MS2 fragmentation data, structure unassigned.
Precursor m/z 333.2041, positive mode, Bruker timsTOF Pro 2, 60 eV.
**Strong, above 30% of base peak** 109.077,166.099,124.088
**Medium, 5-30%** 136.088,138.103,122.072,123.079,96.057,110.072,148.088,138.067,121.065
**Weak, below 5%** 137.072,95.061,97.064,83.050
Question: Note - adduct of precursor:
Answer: [M+H]+
Question: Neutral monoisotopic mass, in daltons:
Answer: 332.1961
Question: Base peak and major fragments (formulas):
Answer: 166.099 C8H12N3O+, 138.103 C7H12N3+, 136.088 C7H10N3+, 124.088 C6H10N3+, 109.077 C6H9N2+
Question: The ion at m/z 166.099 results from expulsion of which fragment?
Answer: C8H13N3O
Question: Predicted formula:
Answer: C16H24N6O2
Question: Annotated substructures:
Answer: amide; pyrazole
Question: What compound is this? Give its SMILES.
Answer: Cc1n[nH]c(C2CCOC2CN(C)C(=O)Cc2c(C)n[nH]c2C)n1
